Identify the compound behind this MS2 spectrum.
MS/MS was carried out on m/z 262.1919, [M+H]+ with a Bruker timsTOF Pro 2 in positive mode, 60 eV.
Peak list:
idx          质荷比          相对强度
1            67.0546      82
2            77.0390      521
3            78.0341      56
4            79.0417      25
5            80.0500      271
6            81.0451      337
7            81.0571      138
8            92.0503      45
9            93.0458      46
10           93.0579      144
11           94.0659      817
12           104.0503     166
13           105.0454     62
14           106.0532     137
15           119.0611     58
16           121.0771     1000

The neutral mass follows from [M+H]+ as 262.1919 - 1.0073 = 261.1846 Da.
Mass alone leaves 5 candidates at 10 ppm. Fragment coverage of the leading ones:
C15H23N3O +2.0 ppm, 95%
C12H24FN3O2 -2.4 ppm, 2%
C8H20FN9 +7.9 ppm, 46%
Most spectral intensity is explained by C15H23N3O; it sits at +2.0 ppm with RDBE 6.
The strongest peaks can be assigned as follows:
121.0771 C7H9N2+, loss of C8H15NO
106.0532 C6H6N2+, loss of C9H18NO
104.0503 C7H6N+, loss of C8H18N2O
94.0659 C6H8N+, loss of C9H16N2O
93.0579 C6H7N+, loss of C9H17N2O
81.0571 C5H7N+, loss of C10H17N2O
81.0451 C4H5N2+, loss of C11H19NO
80.0500 C5H6N+, loss of C10H18N2O
77.0390 C6H5+, loss of C9H19N3O
Compound: CCC1(CC)CN(C(=O)C2CCc3cn[nH]c3C2)C1; Formula: C15H23N3O
